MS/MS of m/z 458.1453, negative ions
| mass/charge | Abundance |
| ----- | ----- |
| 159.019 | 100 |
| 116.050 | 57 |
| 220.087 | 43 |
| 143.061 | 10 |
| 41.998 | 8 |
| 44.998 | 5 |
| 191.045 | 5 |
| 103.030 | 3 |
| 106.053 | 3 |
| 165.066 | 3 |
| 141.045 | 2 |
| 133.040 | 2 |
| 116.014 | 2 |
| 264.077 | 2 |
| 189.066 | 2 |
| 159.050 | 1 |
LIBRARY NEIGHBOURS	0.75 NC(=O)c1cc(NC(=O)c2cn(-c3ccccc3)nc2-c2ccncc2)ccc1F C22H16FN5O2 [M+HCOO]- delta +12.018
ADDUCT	[M+HCOO]-
NEUTRAL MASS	413.1488
FORMULA	C23H19N5O3
SMILES	COC(=O)Nc1ccc(NC(=O)c2cn(-c3ccccc3)nc2-c2cccnc2)cc1
INSTRUMENT	Orbitrap ID-X
COLLISION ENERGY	NCE 60
